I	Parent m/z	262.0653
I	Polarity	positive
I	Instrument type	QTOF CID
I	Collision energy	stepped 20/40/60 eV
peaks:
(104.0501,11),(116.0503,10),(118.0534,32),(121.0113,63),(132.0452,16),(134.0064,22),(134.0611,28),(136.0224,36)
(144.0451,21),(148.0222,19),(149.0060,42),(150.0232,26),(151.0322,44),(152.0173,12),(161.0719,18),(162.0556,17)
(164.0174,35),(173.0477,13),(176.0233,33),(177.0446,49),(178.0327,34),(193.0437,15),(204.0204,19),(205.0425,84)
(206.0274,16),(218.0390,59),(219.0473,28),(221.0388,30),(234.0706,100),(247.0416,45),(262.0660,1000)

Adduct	[M+H]+
Formula	C12H11N3O2S
Smiles	CNc1nc(-c2ccc3c(c2)NC(=O)CO3)cs1
